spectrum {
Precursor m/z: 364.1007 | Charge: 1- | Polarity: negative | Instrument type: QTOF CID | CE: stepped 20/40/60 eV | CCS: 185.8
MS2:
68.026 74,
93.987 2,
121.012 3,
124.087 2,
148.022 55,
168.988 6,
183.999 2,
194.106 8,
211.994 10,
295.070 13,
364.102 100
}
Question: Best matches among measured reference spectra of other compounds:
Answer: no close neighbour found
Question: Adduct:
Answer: [M-H]-
Question: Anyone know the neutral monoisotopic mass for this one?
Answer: 365.1077
Question: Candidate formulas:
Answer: C16H20ClN5OS (+0.7 ppm), C10H24NO11P (-2.0 ppm), C11H20FN7O2S2 (-6.6 ppm); 105 CHNOPSFCl formulas within 10 ppm
Question: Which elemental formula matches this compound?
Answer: C16H20ClN5OS
Question: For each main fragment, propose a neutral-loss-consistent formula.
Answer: 295.070 C14H16ClN2OS-, 148.022 C8H6NS-, 68.026 C2H2N3-
Question: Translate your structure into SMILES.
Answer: O=C(NC1CCCc2sc(Cl)cc21)N1CCCC(n2cncn2)C1
